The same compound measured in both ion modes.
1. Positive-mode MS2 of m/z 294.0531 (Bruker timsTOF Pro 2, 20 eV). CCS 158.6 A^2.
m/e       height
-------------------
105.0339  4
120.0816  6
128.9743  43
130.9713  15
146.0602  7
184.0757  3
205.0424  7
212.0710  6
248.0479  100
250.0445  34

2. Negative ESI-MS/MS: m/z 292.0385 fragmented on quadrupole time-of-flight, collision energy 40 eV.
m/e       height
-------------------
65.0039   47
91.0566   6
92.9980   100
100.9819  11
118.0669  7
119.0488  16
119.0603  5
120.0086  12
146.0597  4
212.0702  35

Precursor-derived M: 293.0458 from 294.0531 as [M+H]+; 293.0458 from 292.0385 as [M-H]-.
Proposed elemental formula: C14H12ClNO4. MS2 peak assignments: from the [M+H]+ precursor, 248.0479 C13H11ClNO2+, 212.0710 C13H10NO2+, 146.0602 C9H8NO+, 128.9743 C5H2ClO2+, 120.0816 C8H10N+. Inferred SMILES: O=C(NC(Cc1ccccc1)C(=O)O)c1ccc(Cl)o1.
